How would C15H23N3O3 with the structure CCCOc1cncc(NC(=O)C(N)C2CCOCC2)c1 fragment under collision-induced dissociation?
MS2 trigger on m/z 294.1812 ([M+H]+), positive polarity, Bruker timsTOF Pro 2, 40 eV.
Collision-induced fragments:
94.029: 2% (C5H4NO+) / 97.066: 13% (C6H9O+) / 111.056: 100% (C5H7N2O+) / 114.092: 5% (C6H12NO+) / 137.036: 78% (C6H5N2O2+) / 153.103: 33% (C8H13N2O+) / 179.082: 25% (C9H11N2O2+) / 207.114: 44% (C11H15N2O2+) / 235.109: 2% (C12H15N2O3+) / 249.160: 21% (C14H21N2O2+)
